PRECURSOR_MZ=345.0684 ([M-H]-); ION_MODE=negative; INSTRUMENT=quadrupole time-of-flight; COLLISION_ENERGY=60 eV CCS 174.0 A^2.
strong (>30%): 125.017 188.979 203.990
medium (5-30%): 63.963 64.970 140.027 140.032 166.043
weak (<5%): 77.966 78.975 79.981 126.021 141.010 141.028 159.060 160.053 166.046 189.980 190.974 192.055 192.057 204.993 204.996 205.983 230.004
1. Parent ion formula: C14H18ClN2O4S-
2. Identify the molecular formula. C14H19ClN2O4S
3. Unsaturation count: 6
4. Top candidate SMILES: S(=O)(=O)(NC1CCN(CC(=O)O)CC1)c1ccc(Cl)c(C)c1
